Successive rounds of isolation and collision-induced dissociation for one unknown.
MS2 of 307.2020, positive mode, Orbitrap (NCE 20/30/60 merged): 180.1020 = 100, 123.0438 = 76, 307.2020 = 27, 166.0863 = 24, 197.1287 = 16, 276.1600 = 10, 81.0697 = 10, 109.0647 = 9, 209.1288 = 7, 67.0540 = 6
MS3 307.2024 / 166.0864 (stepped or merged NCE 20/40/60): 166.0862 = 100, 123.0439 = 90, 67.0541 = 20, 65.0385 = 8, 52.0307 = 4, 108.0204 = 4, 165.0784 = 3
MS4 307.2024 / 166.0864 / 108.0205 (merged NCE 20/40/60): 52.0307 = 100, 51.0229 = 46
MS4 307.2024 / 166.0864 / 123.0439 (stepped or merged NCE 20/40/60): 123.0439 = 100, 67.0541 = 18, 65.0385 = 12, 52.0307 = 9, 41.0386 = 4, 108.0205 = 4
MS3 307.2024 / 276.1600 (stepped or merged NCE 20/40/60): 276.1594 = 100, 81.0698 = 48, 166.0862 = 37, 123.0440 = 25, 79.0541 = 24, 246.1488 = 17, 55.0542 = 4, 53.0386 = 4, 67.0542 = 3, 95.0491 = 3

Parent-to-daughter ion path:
C17H27N2O3+, minus C8H15NO gives C9H12NO2+, minus C3H8N gives C6H4O2+
C17H27N2O3+, minus C8H15NO gives C9H12NO2+, minus C2H5N gives C7H7O2+
C17H27N2O3+, minus CH5N gives C16H22NO3+
- The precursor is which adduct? [M+H]+
- Molecular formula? C17H26N2O3
- Best-matching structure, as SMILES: CCc1ccc(C(=O)N2CCN(C)C3(CCOCC3)CC2)o1
